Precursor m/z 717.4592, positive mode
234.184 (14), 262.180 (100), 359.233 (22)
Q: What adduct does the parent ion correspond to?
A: [2M+H]+
Q: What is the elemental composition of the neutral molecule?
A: C21H30N2O3
Q: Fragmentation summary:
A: 359.233 C21H31N2O3+; 262.180 C16H24NO2+; 234.184 C15H24NO+
Q: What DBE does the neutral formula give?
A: 8
Q: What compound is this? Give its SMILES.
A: C12(C(=O)NC(C(=O)NCc3ccoc3)C(C)C)CC3CC(CC(C3)C1)C2
Q: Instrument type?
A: Bruker timsTOF Pro 2
Q: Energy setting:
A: 40 eV
Q: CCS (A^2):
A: 268.0
